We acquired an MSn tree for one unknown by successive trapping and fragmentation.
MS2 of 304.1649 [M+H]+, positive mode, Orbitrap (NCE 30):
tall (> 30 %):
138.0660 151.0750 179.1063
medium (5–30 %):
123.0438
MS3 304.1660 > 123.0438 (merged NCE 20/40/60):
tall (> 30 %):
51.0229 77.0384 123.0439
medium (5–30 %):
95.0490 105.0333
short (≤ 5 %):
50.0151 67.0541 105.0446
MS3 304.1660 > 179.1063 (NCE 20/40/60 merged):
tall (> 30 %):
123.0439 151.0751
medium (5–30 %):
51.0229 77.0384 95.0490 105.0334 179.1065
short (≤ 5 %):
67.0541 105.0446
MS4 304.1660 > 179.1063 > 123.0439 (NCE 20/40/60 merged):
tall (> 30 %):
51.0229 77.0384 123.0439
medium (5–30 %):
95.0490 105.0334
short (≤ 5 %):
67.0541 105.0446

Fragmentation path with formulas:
C16H22N3O3+ -(C5H7N3O)-> C11H15O2+ -(C4H8)-> C7H7O2+
What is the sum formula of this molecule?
C16H21N3O3
Structure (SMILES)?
CCOc1ccc(CNc2nc(=O)cc(C)[nH]2)cc1OCC
